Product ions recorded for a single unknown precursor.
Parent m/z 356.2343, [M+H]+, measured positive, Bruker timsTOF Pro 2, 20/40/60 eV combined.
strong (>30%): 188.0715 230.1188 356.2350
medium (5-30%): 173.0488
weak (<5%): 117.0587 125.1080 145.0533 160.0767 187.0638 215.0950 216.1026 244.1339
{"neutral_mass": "355.2260", "precursor_ion": "C21H30N3O2+", "fragments": "230.1188 C14H16NO2+; 188.0715 C11H10NO2+; 160.0767 C10H10NO+", "formula": "C21H29N3O2", "rdbe": "9", "groups": "amide, methoxy, tertiary amine, benzene ring, indole, pyrrolidine", "smiles": "CCCn1c(C)c(C(=O)N2CC3CN(C)CC3C2)c2cc(OC)ccc21"}
